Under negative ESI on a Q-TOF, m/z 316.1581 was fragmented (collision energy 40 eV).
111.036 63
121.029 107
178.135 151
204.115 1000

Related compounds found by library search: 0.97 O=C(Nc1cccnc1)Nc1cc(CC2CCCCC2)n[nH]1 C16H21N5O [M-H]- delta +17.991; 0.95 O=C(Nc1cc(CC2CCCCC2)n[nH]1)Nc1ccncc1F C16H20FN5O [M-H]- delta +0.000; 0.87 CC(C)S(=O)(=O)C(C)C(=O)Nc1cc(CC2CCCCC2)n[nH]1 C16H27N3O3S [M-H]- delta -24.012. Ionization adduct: [M-H]-. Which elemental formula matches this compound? C16H20FN5O. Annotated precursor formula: C16H19FN5O-. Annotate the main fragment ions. 204.115 C11H14N3O-; 178.135 C10H16N3-; 121.029 C5H3N3O-; 111.036 C5H4FN2-. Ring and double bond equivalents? 9. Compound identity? 3-[3-(cyclohexylmethyl)-1H-pyrazol-5-yl]-1-(5-fluoropyridin-3-yl)urea. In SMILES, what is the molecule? O=C(Nc1cncc(F)c1)Nc1cc(CC2CCCCC2)n[nH]1.
